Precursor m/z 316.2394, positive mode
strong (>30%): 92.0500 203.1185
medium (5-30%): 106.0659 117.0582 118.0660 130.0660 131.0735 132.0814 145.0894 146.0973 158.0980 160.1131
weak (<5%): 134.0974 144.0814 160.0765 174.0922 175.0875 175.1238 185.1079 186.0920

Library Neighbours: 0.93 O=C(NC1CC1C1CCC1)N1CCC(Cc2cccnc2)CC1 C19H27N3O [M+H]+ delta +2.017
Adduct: [M+H]+
Formula: C19H29N3O
Fragments: 203.1185 C12H15N2O+; 146.0973 C10H12N+; 92.0500 C6H6N+
Groups: urea, pyridine, piperidine
Smiles: CC(C)CC1CC1NC(=O)N1CCC(Cc2cccnc2)CC1
Instrument: Bruker timsTOF Pro 2
Collision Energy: 40 eV
Ccs: 182.6
